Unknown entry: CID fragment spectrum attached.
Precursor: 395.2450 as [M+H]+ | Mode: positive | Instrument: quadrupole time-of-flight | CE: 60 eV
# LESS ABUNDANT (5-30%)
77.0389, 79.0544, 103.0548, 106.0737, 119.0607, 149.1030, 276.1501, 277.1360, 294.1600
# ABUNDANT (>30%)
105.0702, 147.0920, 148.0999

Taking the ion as [M+H]+, the neutral mass is 395.2450 - 1.0073 = 394.2377 Da.
The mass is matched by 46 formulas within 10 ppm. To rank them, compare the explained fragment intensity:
C23H30N4O2 +2.1 ppm, 100%
C16H27FN10O +6.1 ppm, 100%
C21H35N2O3P -2.0 ppm, 97%
Coverage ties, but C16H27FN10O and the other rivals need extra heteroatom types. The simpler C23H30N4O2 is right (+2.1 ppm; RDBE 11).
Fragment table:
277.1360 C18H17N2O+, loss of C5H14N2O
148.0999 C9H12N2+, loss of C14H19N2O2
147.0920 C9H11N2+, loss of C14H20N2O2
105.0702 C8H9+, loss of C15H22N4O2
103.0548 C8H7+, loss of C15H24N4O2
79.0544 C6H7+, loss of C17H24N4O2
77.0389 C6H5+, loss of C17H26N4O2; phenyl
Fragment-to-structure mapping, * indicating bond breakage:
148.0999 *c1cc(N2CCCC2)ccn1
147.0920 *c1cc(N2CCCC2)ccn1
105.0702 *Cc1cccc(C*)c1
103.0548 *Cc1cccc(C*)c1
Taken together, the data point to CC1CN(Cc2cccc(CNC(=O)c3cc(N4CCCC4)ccn3)c2)CCO1 (C23H30N4O2).
